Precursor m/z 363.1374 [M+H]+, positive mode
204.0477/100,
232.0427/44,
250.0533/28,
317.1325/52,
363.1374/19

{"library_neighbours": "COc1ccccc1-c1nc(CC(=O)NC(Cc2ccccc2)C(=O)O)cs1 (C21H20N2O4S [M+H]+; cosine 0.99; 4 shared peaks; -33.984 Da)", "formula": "C18H22N2O4S", "smiles": "COc1ccccc1-c1nc(CC(=O)NC(CC(C)C)C(=O)O)cs1", "instrument": "Orbitrap ID-X", "collision_energy": "NCE 30"}
